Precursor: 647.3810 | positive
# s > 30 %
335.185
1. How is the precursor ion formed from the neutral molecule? [2M+Na]+
2. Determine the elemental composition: C18H24N4O
3. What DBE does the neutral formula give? 9
4. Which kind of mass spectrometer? Bruker timsTOF Pro 2
5. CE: 20/40/60 eV combined
6. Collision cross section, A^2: 249.6
